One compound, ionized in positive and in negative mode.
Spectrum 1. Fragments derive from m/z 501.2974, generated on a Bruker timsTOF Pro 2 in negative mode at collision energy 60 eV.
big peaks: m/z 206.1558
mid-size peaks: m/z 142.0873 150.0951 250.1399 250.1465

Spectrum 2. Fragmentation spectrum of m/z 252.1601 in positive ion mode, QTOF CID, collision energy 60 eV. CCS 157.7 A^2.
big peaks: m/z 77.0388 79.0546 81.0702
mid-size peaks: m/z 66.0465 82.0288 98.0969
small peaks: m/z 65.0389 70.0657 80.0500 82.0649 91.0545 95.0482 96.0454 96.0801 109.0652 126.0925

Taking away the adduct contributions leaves 251.1523 from 501.2974 as [2M-H]-, 251.1528 from 252.1601 as [M+H]+.
- From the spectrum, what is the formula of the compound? C14H21NO3
- Key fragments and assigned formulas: from the [M+H]+ precursor, 98.0969 C6H12N+; 82.0288 C4H4NO+; 81.0702 C6H9+; 79.0546 C6H7+; 77.0388 C6H5+
- What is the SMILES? CC1CCC(C(=O)O)CN1C(=O)C1CC=CCC1
